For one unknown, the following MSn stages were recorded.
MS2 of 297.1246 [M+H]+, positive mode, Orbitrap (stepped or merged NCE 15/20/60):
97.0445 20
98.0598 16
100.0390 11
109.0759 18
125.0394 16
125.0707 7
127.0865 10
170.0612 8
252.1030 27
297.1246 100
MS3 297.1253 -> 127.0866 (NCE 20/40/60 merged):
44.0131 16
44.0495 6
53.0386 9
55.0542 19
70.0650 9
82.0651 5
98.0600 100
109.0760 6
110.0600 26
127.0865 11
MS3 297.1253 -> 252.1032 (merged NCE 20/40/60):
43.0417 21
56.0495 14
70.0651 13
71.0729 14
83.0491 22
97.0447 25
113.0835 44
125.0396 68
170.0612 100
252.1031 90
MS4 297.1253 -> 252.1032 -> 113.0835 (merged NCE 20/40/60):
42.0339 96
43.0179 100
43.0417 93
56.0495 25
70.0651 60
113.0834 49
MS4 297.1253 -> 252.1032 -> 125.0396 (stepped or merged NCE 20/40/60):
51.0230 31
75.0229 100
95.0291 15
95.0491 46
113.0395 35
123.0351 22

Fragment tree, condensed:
C14H18FN2O4+ -(C8H7FO3)-> C6H11N2O+
C14H18FN2O4+ -(CH3NO)-> C13H15FNO3+ -(C7H4FO2)-> C6H11NO+
C14H18FN2O4+ -(CH3NO)-> C13H15FNO3+ -(C6H9NO2)-> C7H6FO+
State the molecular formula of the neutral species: C14H17FN2O4. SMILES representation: O=C(N)C1(O)CCN(C(=O)COc2ccccc2F)CC1. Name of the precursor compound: 1-[2-(2-fluorophenoxy)acetyl]-4-hydroxypiperidine-4-carboxamide.
